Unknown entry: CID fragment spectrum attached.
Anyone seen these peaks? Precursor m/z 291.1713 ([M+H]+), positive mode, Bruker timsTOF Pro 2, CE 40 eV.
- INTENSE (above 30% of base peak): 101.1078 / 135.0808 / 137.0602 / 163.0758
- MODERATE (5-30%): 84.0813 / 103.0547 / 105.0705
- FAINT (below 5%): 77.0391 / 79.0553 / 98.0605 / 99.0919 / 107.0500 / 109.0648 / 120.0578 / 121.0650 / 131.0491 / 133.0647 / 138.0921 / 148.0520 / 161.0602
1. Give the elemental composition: C16H22N2O3
2. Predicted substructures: amide; methoxy; secondary amine; benzene ring; piperazine
3. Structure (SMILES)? O(C)c1ccc2c(c1)OCC(C(=O)N1CCNCC1C)C2
4. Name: 1-(7-methoxy-3,4-dihydro-2H-1-benzopyran-3-carbonyl)-2-methylpiperazine
